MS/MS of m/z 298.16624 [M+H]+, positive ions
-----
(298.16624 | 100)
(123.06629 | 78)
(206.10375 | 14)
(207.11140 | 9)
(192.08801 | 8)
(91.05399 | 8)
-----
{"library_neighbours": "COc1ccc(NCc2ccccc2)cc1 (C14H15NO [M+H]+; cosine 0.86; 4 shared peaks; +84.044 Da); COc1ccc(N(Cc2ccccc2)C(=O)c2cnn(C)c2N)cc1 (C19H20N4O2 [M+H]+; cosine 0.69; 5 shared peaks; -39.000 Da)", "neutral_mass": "297.1590", "candidate_formulas": "C16H19N5O (0.0 ppm), C12H24FNO6 (+0.7 ppm), C8H21ClFN9 (-1.0 ppm), C13H28FNOS2 (-2.3 ppm), C15H23NO5 (+4.5 ppm); 9 CHNOPSFCl formulas within 5 ppm", "formula": "C16H19N5O", "smiles": "n1(C)ncc(-c2noc(C(C)(C)Cc3ccccc3)n2)c1N", "instrument": "Orbitrap ID-X", "collision_energy": "stepped or merged NCE 15/20/45/60"}
